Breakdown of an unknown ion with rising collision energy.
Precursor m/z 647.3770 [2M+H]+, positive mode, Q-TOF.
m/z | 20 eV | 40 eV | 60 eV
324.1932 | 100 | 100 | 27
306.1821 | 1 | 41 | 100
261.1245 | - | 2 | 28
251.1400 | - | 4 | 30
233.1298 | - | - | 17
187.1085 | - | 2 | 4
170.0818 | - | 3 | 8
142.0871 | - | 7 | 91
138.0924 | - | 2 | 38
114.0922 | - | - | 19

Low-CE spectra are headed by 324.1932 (C16H26N3O4+); high-CE spectra are headed by 306.1821 (C16H24N3O3+).
Q: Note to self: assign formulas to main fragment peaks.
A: 324.1932 C16H26N3O4+; 306.1821 C16H24N3O3+; 261.1245 C14H17N2O3+; 251.1400 C13H19N2O3+; 233.1298 C13H17N2O2+; 142.0871 C7H12NO2+; 138.0924 C8H12NO+; 114.0922 C6H12NO+
Q: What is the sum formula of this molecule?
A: C16H25N3O4
Q: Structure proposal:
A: C1(=O)CCC(NC(=O)C2CCC(C(=O)N(C)C)O2)C2(CCC2)N1
